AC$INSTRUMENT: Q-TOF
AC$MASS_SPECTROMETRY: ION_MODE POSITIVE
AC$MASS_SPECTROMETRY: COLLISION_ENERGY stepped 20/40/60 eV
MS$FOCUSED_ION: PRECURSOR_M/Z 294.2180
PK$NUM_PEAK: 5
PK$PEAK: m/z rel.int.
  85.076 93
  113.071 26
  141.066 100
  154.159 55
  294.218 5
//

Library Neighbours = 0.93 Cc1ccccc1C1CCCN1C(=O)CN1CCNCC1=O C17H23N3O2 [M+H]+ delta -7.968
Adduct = [M+H]+
Neutral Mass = 293.2103
Candidate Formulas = C16H27N3O2 (+1.4 ppm), C13H28FN3O3 (-2.5 ppm), C14H32NO3P (-4.3 ppm); 8 CHNOPSFCl formulas within 10 ppm
Formula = C16H27N3O2
Fragments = 154.159 C10H20N+, 141.066 C6H9N2O2+, 113.071 C5H9N2O+, 85.076 C4H9N2+
Smiles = O=C(CN1CCNCC1=O)N1CCC(C2CCCC2)CC1
